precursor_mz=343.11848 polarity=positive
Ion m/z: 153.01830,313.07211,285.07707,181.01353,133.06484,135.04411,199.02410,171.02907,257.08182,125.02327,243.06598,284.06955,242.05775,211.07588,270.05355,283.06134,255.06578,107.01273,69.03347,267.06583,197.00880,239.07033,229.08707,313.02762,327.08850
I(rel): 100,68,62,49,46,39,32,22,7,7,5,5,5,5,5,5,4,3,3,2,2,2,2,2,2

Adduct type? [M+H]+
What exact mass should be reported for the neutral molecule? 342.1103
From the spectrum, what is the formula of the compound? C19H18O6
MS2 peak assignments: 313.07211 C17H13O6+; 285.07707 C16H13O5+; 284.06955 C16H12O5+; 283.06134 C16H11O5+; 153.01830 C7H5O4+
Are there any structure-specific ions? 153.01830 = flavonoid A-ring RDA ion (1,3A+)
Chemical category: Phenylpropanoids and polyketides > Flavonoids > O-methylated flavonoids
Anyone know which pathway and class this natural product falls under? Shikimates and Phenylpropanoids; Flavonoids; Flavones
Structure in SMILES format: COc1ccc(-c2cc(=O)c3c(OC)cc(OC)c(OC)c3o2)cc1
Name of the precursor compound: 6-Demethoxytangeretin
Which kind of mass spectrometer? Orbitrap ID-X
Which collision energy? NCE 60%
